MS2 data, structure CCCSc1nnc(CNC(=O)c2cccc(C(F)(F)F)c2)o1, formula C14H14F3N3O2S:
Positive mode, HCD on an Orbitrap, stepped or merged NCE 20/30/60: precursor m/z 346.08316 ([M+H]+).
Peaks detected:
strong (>30%): 173.02079 [C8H4F3O+]
medium (5-30%): 145.02551 [C7H4F3+] 157.04286 [C6H9N2OS+] 346.08234 [C14H15F3N3O2S+]
weak (<5%): 120.04755 163.03601 202.04758 [C9H7F3NO+] 230.04269 304.03624 [C11H9F3N3O2S+]
